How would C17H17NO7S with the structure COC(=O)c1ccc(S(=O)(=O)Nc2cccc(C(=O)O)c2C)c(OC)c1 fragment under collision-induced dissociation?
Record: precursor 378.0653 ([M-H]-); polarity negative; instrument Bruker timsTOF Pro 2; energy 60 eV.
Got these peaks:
strong (>30%): 105.058 [C7H7N-] 106.029 [C6H4NO-] 107.050 [C7H7O-] 121.029 [C7H5O2-] 122.036 [C7H6O2-] 135.045 [C8H7O2-] 150.019 165.043
medium (5-30%): 105.034 [C7H5O-] 120.021 [C7H4O2-] 133.030 [C8H5O2-] 166.027
